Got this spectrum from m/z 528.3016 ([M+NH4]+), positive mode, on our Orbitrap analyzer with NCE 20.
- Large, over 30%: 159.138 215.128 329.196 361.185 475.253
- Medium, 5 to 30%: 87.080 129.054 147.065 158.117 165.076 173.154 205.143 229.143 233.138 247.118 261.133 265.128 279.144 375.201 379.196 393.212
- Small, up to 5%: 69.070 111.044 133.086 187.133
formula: C23H42O12
rdbe: 3
class: Depsipeptides
smiles: OC(COC(=O)C(OC(=O)C(OC(=O)C(O)C(C)CC)C(C)C)C(C)CC)C(O)C(O)C(O)CO
